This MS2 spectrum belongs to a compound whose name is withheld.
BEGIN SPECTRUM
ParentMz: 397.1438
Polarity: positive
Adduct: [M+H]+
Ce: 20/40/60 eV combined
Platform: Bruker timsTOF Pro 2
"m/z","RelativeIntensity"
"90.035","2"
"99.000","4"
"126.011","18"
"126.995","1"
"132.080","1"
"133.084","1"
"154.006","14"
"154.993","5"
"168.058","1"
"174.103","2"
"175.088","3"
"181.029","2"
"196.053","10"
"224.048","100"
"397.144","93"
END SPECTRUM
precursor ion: C21H22ClN4O2+
formula: C21H21ClN4O2
smiles: Cc1cc(NC(=O)c2cc(NC(=O)C(C)C)ccc2Cl)n(-c2ccccc2)n1
